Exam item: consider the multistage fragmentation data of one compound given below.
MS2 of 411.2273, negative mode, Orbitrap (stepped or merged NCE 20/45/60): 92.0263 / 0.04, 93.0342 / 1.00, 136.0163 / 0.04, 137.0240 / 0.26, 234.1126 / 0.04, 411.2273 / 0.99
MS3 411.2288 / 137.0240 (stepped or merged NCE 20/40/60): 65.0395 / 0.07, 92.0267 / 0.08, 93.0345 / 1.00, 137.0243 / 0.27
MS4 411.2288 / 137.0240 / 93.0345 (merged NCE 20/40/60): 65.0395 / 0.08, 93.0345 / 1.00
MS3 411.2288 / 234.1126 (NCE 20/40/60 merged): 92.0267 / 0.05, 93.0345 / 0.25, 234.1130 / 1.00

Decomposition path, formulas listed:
C24H31N2O4-, minus C17H26N2O gives C7H5O3-, minus CO2 gives C6H5O-
C24H31N2O4-, minus C11H15NO gives C13H16NO3-
How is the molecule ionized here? [M-H]-. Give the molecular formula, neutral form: C24H32N2O4. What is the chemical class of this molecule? Benzoic acids and derivatives. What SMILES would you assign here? O=C(NC1CCC(Oc2ccc(C(=O)O)cc2)CC1)NC12CC3CC(CC(C3)C1)C2. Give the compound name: trans-AUCB.
